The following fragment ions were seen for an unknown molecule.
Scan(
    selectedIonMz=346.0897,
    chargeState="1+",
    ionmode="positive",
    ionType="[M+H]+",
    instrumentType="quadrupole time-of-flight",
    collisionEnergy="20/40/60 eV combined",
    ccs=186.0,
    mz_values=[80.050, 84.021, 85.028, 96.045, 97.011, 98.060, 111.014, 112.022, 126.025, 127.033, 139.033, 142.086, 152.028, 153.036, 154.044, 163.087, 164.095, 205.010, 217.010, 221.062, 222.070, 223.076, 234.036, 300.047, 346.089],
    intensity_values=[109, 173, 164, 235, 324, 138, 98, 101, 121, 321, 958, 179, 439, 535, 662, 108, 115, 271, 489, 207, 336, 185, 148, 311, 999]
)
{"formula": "C13H19N3O4S2", "smiles": "CCOC1CC1C(=O)N1CCc2nc(NS(C)(=O)=O)sc2C1", "name": "N-[5-(2-ethoxycyclopropanecarbonyl)-4H,5H,6H,7H-[1,3]thiazolo[5,4-c]pyridin-2-yl]methanesulfonamide"}
